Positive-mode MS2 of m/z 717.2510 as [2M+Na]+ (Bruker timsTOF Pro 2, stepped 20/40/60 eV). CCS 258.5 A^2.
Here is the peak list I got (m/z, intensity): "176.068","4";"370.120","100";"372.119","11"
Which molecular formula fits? C17H21N3O3S
Key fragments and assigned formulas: 176.068 C8H11NNaO2+
Substance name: 2-(cyclobutylformamido)-N-[4-(2,5-dimethylfuran-3-yl)-1,3-thiazol-2-yl]propanamide
Predicted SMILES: Cc1cc(-c2csc(NC(=O)C(C)NC(=O)C3CCC3)n2)c(C)o1
